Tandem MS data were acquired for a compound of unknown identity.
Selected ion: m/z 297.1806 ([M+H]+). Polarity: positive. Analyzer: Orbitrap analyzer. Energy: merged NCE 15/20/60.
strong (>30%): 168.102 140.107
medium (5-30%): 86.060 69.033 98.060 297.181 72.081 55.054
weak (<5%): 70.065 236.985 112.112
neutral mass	296.1736
precursor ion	C15H25N2O4+
fragments	168.102 C9H14NO2+, 140.107 C8H14NO+, 98.060 C5H8NO+, 86.060 C4H8NO+, 69.033 C4H5O+
diagnostic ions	72.081 = valine immonium
formula	C15H24N2O4
rdbe	5
groups	amide; lactam; morpholine
smiles	CC(C)C(C(=O)N1CC2COCC(C1)O2)N1CCCC1=O
